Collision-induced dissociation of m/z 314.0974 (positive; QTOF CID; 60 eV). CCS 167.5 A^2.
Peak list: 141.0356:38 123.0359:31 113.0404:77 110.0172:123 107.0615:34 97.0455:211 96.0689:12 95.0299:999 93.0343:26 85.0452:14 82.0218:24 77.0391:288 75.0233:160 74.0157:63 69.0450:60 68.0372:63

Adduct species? [M+H]+. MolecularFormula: C13H16FN3O3S. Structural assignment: COc1ccc(F)cc1S(=O)(=O)NCCCn1ccnc1.
